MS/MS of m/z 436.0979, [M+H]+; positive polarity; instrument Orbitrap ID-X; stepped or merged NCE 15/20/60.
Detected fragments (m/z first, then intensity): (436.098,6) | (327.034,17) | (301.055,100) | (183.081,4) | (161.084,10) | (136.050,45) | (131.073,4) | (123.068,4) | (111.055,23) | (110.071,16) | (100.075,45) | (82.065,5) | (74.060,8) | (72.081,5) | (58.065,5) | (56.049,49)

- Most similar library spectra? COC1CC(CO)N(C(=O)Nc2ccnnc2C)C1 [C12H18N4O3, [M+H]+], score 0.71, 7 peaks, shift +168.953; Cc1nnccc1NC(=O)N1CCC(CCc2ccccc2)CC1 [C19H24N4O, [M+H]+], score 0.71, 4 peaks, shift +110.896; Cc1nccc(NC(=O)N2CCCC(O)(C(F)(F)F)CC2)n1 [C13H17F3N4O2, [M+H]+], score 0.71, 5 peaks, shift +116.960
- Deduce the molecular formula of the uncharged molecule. C18H22BrN5O3
- Molecule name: Rabusertib
- Structure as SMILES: Cc1cnc(NC(=O)Nc2cc(Br)c(C)cc2OCC2CNCCO2)cn1
